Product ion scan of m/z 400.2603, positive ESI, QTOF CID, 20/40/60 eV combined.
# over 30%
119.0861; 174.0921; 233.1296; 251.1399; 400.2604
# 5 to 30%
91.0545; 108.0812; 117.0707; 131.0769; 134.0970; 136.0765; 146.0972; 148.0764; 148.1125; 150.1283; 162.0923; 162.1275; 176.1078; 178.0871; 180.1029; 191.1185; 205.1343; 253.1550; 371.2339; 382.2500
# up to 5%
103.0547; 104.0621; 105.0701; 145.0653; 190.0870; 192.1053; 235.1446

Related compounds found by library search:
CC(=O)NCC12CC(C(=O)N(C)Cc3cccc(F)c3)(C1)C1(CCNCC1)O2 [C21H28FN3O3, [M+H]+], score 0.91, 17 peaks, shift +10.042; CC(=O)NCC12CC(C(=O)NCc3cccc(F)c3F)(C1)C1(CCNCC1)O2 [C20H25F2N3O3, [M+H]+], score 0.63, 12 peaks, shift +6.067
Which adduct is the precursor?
[M+H]+
What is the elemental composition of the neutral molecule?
C23H33N3O3
Ion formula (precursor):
C23H34N3O3+
Which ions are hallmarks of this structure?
91.0545 = benzyl/tropylium
Proposed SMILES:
CCc1ccc(CN(C)C(=O)C23CC(CNC(C)=O)(C2)OC32CCNCC2)cc1
